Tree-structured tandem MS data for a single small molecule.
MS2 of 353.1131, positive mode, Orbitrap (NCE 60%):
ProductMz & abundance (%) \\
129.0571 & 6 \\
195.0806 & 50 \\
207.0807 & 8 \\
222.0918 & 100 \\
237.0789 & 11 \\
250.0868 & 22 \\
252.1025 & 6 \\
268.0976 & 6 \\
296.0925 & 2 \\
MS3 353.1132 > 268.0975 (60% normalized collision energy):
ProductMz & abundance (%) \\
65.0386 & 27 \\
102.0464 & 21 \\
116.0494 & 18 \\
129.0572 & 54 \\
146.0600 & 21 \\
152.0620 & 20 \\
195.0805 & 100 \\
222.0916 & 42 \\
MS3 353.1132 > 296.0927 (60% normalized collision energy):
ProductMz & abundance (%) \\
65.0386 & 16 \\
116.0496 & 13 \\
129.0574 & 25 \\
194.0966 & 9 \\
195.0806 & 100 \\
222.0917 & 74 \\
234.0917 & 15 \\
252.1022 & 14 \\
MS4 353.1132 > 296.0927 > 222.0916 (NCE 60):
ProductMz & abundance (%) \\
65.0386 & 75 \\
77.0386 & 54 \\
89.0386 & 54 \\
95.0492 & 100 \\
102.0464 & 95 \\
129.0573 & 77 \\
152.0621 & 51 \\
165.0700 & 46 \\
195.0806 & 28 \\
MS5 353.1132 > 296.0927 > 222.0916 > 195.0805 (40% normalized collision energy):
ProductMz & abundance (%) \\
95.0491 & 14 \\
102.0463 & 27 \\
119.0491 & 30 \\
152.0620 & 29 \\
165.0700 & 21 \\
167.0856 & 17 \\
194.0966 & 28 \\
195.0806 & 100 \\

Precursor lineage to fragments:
C19H17N2O5+ -(C2H3NO)-> C17H14NO4+ -(C2H2O3)-> C15H12NO+ -(CHN)-> C14H11O+
Adduct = [M+H]+
Formula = C19H16N2O5
Class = Amino acids, peptides, and analogues
Name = Roxadustat
Smiles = Cc1nc(C(=O)NCC(=O)O)c(O)c2ccc(Oc3ccccc3)cc12
